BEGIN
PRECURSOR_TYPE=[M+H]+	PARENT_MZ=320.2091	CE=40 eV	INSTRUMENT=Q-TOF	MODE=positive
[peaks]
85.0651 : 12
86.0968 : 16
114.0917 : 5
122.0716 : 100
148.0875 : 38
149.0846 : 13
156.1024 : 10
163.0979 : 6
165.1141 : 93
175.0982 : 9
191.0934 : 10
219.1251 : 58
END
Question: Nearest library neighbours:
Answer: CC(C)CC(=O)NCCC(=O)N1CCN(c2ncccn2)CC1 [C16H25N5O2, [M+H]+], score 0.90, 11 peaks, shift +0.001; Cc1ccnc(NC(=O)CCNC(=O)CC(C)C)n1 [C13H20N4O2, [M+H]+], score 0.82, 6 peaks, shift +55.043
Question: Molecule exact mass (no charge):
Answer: 319.2008
Question: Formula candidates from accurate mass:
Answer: C15H30ClN3O2 (-2.6 ppm), C16H25N5O2 (+3.1 ppm), C16H33NOS2 (+4.6 ppm), C11H26ClN9 (+5.8 ppm), C11H25F4N5O (+7.2 ppm); 12 CHNOPSFCl formulas within 10 ppm
Question: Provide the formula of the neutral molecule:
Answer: C16H25N5O2
Question: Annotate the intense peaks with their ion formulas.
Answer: 219.1251 C11H15N4O+; 191.0934 C9H11N4O+; 165.1141 C8H13N4+; 156.1024 C8H14NO2+; 148.0875 C8H10N3+; 122.0716 C6H8N3+; 86.0968 C5H12N+; 85.0651 C5H9O+
Question: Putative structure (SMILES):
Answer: CCC(C)C(=O)NCCC(=O)N1CCN(c2ncccn2)CC1
